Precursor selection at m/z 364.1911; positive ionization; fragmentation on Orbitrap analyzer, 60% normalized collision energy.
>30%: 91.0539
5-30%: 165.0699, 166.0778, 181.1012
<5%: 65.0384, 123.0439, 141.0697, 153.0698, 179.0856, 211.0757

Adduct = [M+H]+
Neutral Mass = 363.1834
Precursor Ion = C23H26NO3+
Fragments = 181.1012 C14H13+, 179.0856 C14H11+, 166.0778 C13H10+, 165.0699 C13H9+, 91.0539 C7H7+
Diagnostic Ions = 91.0539 = benzyl/tropylium
Formula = C23H25NO3
Rdbe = 12
Groups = alcohol; secondary amine; benzene ring
Smiles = OCCNCc1ccc(OCc2ccccc2)c(OCc2ccccc2)c1
